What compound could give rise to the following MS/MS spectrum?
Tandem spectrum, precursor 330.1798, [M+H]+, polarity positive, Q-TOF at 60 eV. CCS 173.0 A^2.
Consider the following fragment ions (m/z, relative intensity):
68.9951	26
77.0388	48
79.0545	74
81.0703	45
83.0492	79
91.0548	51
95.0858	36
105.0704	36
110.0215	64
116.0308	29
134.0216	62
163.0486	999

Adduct [M+H]+ -> M = 330.1798 - 1.0073 = 329.1725 Da
Elemental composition C16H22F3N3O (+3.1 ppm, RDBE 6), picked from 34 formulas within 10 ppm.
Top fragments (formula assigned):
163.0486 C6H6F3N2+, loss of C10H17NO
134.0216 C5H3F3N+, loss of C11H20N2O
105.0704 C8H9+, loss of C8H14F3N3O
95.0858 C7H11+, loss of C9H12F3N3O
83.0492 C5H7O+, loss of C11H16F3N3
81.0703 C6H9+, loss of C10H14F3N3O
79.0545 C6H7+, loss of C10H16F3N3O
77.0388 C6H5+, loss of C10H18F3N3O
Substructures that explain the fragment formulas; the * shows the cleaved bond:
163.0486 *Cc1cn(C)nc1C(F)(F)F
Structure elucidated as Cn1cc(CNC2C3CCOC3C23CCCC3)c(C(F)(F)F)n1; its formula is C16H22F3N3O.
Exact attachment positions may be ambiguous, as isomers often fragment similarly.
